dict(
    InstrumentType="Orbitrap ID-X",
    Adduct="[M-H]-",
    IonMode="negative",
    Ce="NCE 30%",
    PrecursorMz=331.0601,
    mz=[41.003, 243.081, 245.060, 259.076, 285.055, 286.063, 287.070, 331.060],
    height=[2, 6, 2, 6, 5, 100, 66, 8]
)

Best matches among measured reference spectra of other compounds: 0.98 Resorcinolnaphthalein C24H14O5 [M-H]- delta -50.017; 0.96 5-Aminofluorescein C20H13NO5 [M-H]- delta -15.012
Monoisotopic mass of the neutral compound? 332.0685
Write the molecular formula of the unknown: C20H12O5
What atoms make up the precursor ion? C20H11O5-
Assign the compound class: Organoheterocyclic compounds > Benzopyrans > 1-benzopyrans
Q: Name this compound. fluorescein
Report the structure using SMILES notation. O=C1OC2(c3ccc(O)cc3Oc3cc(O)ccc32)c2ccccc21
